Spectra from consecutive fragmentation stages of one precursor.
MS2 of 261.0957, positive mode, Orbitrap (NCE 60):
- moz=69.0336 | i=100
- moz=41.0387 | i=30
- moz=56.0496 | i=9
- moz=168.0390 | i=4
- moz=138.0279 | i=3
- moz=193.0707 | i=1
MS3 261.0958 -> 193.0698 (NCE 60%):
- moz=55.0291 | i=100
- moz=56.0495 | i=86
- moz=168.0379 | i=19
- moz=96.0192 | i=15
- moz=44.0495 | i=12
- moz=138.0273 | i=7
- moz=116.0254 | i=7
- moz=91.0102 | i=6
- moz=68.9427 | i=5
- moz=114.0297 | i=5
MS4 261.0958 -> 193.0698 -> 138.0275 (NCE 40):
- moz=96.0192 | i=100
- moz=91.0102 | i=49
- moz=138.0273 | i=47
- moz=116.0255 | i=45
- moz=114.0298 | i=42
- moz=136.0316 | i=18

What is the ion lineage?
C10H12F3N4O+ -(C4H4O)-> C6H8F3N4+ -(C3H5N)-> C3H3F3N3+
{"adduct": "[M+H]+", "formula": "C10H11F3N4O", "smiles": "C1CN(C(=O)C2CC2)Cc2nnc(C(F)(F)F)n21"}
